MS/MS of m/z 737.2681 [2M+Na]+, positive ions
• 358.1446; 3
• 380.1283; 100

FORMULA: C17H21F2NO5
RDBE: 7
INSTRUMENT: Bruker timsTOF Pro 2
COLLISION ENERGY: 40 eV
CCS: 269.5
